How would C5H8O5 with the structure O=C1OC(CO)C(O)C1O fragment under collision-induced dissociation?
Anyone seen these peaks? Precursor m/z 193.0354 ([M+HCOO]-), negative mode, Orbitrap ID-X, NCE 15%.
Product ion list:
44.9978:999[CHO2-] 57.0341:44[C3H5O-] 99.0083:55[C4H3O3-] 129.0189:275[C5H5O4-] 147.0294:690[C5H7O5-]
